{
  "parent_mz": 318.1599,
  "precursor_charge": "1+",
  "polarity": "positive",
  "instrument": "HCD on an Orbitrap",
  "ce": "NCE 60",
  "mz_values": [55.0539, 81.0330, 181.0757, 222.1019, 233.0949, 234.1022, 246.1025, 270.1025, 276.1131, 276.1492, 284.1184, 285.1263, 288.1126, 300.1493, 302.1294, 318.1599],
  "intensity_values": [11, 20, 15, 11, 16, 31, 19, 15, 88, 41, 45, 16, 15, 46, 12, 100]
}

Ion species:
[M+H]+
Deduce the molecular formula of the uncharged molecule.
C20H19N3O
Key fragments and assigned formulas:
300.1493 C20H18N3+, 284.1184 C19H14N3+, 276.1492 C18H18N3+, 276.1131 C17H14N3O+, 234.1022 C15H12N3+
Name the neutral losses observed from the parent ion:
H2O (water) to 300.1493
Moieties:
ketone, benzene ring, pyridine, pyrazole
Putative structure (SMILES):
c1cccc(-n2nc3c(c2-c2cccnc2)C(=O)CC(C)(C)C3)c1
